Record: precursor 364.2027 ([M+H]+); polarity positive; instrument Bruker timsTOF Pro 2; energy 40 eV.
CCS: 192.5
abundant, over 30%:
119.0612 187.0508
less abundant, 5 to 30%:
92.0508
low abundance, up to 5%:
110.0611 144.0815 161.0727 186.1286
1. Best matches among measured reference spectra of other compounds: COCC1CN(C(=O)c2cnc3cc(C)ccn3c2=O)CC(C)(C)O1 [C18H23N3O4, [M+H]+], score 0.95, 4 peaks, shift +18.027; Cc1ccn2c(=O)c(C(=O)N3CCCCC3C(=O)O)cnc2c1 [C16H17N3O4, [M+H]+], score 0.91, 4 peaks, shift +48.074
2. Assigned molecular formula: C22H25N3O2
3. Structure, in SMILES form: C(=O)(Nc1c(C(C)C)cccc1C(C)C)c1cnc2ccc(C)cn2c1=O
